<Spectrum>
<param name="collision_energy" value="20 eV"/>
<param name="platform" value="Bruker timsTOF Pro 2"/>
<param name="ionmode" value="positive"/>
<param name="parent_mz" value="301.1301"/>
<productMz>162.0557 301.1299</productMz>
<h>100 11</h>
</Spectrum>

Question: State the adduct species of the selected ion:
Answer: [M+H]+
Question: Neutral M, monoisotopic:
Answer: 300.1222
Question: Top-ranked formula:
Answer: C15H16N4O3
Question: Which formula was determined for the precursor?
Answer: C15H17N4O3+
Question: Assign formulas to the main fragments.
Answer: 162.0557 C9H8NO2+
Question: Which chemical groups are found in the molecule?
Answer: amide, pyridine
Question: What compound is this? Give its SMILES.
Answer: O=C(NCc1nc(C2CC2)no1)c1cc2c([nH]c1=O)CCC2
